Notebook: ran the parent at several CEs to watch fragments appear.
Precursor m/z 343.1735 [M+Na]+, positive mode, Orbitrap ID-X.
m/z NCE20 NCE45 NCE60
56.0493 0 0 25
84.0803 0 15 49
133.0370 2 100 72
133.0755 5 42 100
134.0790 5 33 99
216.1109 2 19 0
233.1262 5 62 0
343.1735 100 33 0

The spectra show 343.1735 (C16H24N4NaO3+) as the strongest signal at low energy, with 133.0755 (C8H9N2+) taking its place at high energy.
MolecularFormula: C16H24N4O3. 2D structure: Cc1cnc(OC2CCN(C(=O)NCC3CCCO3)CC2)nc1.
